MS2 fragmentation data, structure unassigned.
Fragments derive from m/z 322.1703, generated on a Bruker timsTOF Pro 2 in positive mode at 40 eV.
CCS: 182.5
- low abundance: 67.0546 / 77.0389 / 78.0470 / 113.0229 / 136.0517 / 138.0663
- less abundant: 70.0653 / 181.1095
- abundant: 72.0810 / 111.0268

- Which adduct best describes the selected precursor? [M+H]+
- Which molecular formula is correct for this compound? C15H23N5OS
- What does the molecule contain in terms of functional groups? tertiary amine; urea; thiophene; pyrazole
- Which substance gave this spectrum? 3-{1-[2-(dimethylamino)ethyl]-1H-pyrazol-4-yl}-1-methyl-1-[(5-methylthiophen-2-yl)methyl]urea
- Molecular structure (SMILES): Cc1ccc(CN(C)C(=O)Nc2cnn(CCN(C)C)c2)s1
